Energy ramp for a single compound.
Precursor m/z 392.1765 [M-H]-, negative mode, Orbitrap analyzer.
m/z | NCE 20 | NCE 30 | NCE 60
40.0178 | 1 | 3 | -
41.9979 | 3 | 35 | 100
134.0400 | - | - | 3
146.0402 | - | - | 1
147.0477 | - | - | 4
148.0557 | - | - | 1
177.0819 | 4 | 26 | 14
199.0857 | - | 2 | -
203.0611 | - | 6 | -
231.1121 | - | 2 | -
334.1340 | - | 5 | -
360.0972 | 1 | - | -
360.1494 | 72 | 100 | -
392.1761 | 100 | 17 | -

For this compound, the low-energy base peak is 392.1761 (C23H23FN3O2-) and the high-energy base peak is 41.9979 (CNO-).
fragments	360.1494 C22H19FN3O-, 177.0819 C10H10FN2-, 41.9979 CNO-
formula	C23H24FN3O2
smiles	c12ccccc1c(CC(=O)NCCc1c[nH]c3ccc(F)cc13)cn2CCOC
